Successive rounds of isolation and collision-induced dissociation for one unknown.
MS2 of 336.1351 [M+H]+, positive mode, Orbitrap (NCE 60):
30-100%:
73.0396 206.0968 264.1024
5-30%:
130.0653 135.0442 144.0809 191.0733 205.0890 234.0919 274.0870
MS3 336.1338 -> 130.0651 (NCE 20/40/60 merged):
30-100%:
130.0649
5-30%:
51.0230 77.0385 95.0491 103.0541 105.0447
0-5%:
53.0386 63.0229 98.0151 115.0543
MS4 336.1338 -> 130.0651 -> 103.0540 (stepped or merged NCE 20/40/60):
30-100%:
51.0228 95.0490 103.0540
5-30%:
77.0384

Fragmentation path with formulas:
C19H18N3O3+ -(C10H10N2O3)-> C9H8N+ -(CHN)-> C8H7+
- State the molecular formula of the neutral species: C19H17N3O3
- Structural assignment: NC(=O)C1Cc2c([nH]c3ccccc23)C(c2ccc3c(c2)OCO3)N1
